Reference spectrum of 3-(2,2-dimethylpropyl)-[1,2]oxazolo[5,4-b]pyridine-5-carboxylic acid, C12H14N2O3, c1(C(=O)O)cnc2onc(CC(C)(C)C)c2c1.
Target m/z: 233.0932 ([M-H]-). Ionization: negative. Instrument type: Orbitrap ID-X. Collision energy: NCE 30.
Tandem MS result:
[
233.0930 / 65 "C12H13N2O3-"
189.1031 / 447 "C11H13N2O-"
134.0120 / 74 "C6H2N2O2-"
132.0327 / 56 "C7H4N2O-"
121.0042 / 21
118.0171 / 999 "C6H2N2O-"
95.0010 / 22
92.0140 / 53
65.9982 / 58
65.0030 / 155
41.9982 / 738
]
